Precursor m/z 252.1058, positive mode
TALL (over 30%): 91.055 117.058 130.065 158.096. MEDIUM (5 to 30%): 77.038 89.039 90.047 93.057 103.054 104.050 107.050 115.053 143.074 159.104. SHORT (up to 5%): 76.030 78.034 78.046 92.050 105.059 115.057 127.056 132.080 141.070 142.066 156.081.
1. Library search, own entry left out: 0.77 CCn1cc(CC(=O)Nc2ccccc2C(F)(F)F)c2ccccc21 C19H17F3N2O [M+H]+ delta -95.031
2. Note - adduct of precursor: [M+H-H2O]+
3. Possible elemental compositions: C13H19NO3S (+1.9 ppm), C11H21F2NS2 (+2.8 ppm), C7H20N5O2PS (+5.8 ppm), C9H19NO8 (-7.4 ppm), C12H22Cl2FN (-8.3 ppm); 15 CHNOPSFCl formulas within 10 ppm
4. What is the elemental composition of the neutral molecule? C13H19NO3S
5. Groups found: sulfone; alcohol; aniline nitrogen; benzene ring
6. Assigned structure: CCS(=O)(=O)c1ccc(NC2CCCC2O)cc1
7. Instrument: Bruker timsTOF Pro 2
8. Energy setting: 60 eV
9. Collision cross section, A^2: 163.8
